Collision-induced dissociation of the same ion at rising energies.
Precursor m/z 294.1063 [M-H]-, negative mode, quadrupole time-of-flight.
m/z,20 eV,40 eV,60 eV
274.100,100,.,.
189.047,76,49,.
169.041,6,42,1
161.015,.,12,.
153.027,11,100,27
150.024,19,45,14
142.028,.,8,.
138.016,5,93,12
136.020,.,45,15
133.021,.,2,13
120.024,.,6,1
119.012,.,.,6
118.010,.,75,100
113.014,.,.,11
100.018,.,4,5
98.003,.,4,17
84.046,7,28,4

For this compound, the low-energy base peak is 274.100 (C14H13FN3O2-) and the high-energy base peak is 118.010 (C7HFN-).
{"fragments": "274.100 C14H13FN3O2-; 189.047 C10H6FN2O-; 169.041 C10H5N2O-; 153.027 C7H3F2N2-; 138.016 C7H2F2N-; 133.021 C7H2FN2-; 118.010 C7HFN-; 113.014 C7HN2-", "formula": "C14H15F2N3O2", "smiles": "N#Cc1cc(F)c(NCC(O)CN2CCCC2=O)c(F)c1", "name": "3,5-difluoro-4-{[2-hydroxy-3-(2-oxopyrrolidin-1-yl)propyl]amino}benzonitrile"}
